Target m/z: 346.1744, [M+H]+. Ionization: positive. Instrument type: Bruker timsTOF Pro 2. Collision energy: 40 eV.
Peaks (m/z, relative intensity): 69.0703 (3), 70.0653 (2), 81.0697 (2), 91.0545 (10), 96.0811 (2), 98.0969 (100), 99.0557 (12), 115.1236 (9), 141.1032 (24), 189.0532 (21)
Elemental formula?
C16H22F3N3O2
Any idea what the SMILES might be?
CC1CC(NC(=O)NCc2ccccc2OCC(F)(F)F)CCN1
What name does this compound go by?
3-(2-methylpiperidin-4-yl)-1-{[2-(2,2,2-trifluoroethoxy)phenyl]methyl}urea
